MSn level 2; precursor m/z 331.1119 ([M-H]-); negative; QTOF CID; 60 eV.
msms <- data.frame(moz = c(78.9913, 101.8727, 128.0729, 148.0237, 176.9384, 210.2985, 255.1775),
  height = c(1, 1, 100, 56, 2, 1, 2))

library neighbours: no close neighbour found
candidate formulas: C17H20N2O3S (-0.9 ppm), C10H14F6N6 (+2.3 ppm), C12H20F4N2O2S (+3.1 ppm), C18H18F2N2S (+9.9 ppm); 74 CHNOPSFCl formulas within 10 ppm
formula: C17H20N2O3S
precursor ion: C17H19N2O3S-
fragments: 148.0237 C8H6NS-, 128.0729 C6H10NO2-
groups: carboxylic acid, amide, benzene ring, pyrrolidine, thiazole
smiles: CC1(C(=O)O)CCN(C(=O)CCCc2nc3ccccc3s2)C1
